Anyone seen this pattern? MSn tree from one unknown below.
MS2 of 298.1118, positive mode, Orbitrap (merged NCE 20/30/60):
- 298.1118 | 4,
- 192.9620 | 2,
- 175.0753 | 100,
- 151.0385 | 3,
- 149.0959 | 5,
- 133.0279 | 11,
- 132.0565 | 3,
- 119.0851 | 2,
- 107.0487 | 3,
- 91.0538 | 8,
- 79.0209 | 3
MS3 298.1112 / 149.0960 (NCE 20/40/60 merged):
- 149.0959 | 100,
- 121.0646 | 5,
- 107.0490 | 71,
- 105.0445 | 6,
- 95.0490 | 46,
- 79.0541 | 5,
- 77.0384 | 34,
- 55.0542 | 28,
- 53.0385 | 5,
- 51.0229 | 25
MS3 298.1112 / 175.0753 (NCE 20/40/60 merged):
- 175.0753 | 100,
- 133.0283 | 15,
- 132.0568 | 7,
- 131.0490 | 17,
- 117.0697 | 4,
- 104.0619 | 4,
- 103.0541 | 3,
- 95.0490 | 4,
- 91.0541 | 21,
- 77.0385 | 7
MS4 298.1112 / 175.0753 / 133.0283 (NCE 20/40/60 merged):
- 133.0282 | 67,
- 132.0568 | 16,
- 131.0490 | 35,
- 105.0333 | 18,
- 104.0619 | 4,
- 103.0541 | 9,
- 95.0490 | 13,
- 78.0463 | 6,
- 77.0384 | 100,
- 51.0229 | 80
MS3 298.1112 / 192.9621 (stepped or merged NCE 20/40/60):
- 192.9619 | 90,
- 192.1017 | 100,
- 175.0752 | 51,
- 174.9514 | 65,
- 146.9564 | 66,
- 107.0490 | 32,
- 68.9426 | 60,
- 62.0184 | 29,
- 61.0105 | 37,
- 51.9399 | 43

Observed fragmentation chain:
C14H20NO4S+, minus C4H7NO3S gives C10H13O+
C14H20NO4S+, minus C3H9NO2S gives C11H11O2+, minus C3H6 gives C8H5O2+
- Anyone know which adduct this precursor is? [M+H]+
- Determine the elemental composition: C14H19NO4S
- Structure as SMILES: CC(C)S(=O)(=O)NC(=O)c1ccc2c(c1)C(C)(C)CO2
